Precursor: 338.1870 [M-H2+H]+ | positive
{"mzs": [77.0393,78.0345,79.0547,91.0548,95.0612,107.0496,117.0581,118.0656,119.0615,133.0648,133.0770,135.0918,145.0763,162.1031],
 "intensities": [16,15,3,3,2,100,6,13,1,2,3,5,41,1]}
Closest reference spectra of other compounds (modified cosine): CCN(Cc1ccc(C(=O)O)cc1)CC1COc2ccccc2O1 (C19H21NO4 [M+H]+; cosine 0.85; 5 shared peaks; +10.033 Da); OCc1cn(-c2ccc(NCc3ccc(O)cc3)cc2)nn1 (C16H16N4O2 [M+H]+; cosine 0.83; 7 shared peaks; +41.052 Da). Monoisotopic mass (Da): 339.1947. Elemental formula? C20H25N3O2. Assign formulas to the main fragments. 145.0763 C9H9N2+; 135.0918 C8H11N2+; 118.0656 C8H8N+; 117.0581 C8H7N+; 107.0496 C7H7O+; 79.0547 C6H7+; 78.0345 C5H4N+; 77.0393 C6H5+. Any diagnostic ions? 107.0496 = hydroxybenzyl; 91.0548 = benzyl/tropylium; 77.0393 = phenyl. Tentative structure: CC(C)Oc1ccc(CC(=O)NC2CCN(c3ccccn3)C2)cc1. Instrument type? Bruker timsTOF Pro 2. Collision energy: 60 eV. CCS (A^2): 196.5.
